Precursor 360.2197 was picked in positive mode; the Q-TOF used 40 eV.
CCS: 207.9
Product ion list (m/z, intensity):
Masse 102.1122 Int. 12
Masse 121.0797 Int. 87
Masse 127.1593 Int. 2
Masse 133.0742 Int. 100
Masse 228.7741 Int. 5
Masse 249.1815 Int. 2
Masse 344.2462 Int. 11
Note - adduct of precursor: [M+H]+
What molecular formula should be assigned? C19H26FN5O
Structure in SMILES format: CCN1C(=O)CCC(CNC(C)c2cncc(F)c2)C1c1cnn(C)c1
